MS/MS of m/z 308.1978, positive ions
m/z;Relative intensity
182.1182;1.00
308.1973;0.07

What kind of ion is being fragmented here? [M+H]+
Possible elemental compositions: C9H25N9OS (+0.8 ppm), C16H25N3O3 (+3.0 ppm), C11H26ClN7O (+5.8 ppm); 14 CHNOPSFCl formulas within 10 ppm
Formula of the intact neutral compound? C16H25N3O3
What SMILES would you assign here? C1CCCC2C1CC(C(=O)O)N2Cc1nc(CC(C)C)no1
Instrument: Bruker timsTOF Pro 2
Collision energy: 20 eV
CCS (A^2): 176.2
